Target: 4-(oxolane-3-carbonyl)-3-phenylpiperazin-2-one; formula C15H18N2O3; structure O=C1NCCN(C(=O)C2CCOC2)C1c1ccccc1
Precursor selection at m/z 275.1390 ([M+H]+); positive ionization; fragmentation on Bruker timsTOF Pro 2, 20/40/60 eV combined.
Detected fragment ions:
# >30%
142.0870 [C7H12NO2+] 247.1451 [C14H19N2O2+] 177.1029 [C10H13N2O+] 275.1395 [C15H19N2O3+]
# 5-30%
106.0659 [C7H8N+] 99.0560 [C4H7N2O+] 98.0609 [C5H8NO+] 112.0765 [C6H10NO+]
Ion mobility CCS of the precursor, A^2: 162.1
